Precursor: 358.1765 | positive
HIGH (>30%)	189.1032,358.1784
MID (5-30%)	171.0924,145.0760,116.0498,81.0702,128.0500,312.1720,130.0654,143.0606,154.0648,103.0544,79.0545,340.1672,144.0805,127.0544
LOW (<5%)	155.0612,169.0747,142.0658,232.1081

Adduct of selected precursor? [M+H]+. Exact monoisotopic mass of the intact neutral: 357.1689. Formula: C19H23N3O4. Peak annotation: 189.1032 C11H13N2O+, 171.0924 C11H11N2+, 145.0760 C9H9N2+, 116.0498 C8H6N+, 81.0702 C6H9+. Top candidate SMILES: N#Cc1cccc(C2CN(C(=O)NC3CCC(C(=O)O)CC3)CCO2)c1. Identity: 4-{[2-(3-cyanophenyl)morpholine-4-carbonyl]amino}cyclohexane-1-carboxylic acid. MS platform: Bruker timsTOF Pro 2. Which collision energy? stepped 20/40/60 eV. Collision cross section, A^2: 194.5.
